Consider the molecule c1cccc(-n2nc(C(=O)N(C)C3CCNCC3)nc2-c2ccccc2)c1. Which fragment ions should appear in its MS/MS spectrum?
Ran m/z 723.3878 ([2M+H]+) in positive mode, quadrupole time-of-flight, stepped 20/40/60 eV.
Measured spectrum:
362.1990,100[C21H24N5O+] 331.1565,6[C20H19N4O+] 279.1250,45[C16H15N4O+] 248.0821,5[C15H10N3O+]
CCS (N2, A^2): 285.2
